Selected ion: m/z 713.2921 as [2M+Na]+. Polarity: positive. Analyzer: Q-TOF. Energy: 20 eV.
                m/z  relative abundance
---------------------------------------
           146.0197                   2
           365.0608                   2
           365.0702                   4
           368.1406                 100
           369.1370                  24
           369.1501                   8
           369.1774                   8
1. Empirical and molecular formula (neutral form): C18H23N3O2S
2. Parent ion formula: C36H46N6NaO4S2+
3. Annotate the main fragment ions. 368.1406 C18H23N3NaO2S+
4. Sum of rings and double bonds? 9
